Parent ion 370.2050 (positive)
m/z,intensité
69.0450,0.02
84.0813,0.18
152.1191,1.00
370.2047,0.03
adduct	[M+H]+
candidate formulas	C19H31NO4S (+0.9 ppm), C20H24FN5O (+3.3 ppm), C17H28FN5OS (-5.8 ppm), C15H33ClN3O3P (+7.9 ppm), C16H27N5O5 (-9.5 ppm); 42 CHNOPSFCl formulas within 10 ppm
formula	C20H24FN5O
smiles	Cn1cc(CCNC(=O)N2CCCCC2c2ncc[nH]2)c2ccc(F)cc21
name	N-[2-(6-fluoro-1-methyl-1H-indol-3-yl)ethyl]-2-(1H-imidazol-2-yl)piperidine-1-carboxamide
instrument	Bruker timsTOF Pro 2
collision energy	20 eV
ccs	181.5
